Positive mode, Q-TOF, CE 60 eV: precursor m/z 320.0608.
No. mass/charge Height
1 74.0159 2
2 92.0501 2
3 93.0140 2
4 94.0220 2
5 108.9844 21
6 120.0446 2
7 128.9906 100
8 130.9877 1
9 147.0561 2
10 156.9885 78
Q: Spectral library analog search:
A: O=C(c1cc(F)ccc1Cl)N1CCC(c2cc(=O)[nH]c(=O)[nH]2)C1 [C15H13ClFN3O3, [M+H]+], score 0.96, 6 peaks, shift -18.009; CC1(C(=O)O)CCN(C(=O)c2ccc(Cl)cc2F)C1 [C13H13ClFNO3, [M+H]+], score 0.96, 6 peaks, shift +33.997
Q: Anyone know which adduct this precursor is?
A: [M+H]+
Q: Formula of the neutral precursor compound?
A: C15H11ClFN3O2
Q: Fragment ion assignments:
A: 128.9906 C6H3ClF+, 108.9844 C6H2Cl+
Q: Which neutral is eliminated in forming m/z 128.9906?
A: C9H9N3O2
Q: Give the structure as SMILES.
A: Cc1oc2ncnc(NC(=O)c3ccc(F)cc3Cl)c2c1C
Q: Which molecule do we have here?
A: 2-chloro-N-{5,6-dimethylfuro[2,3-d]pyrimidin-4-yl}-4-fluorobenzamide
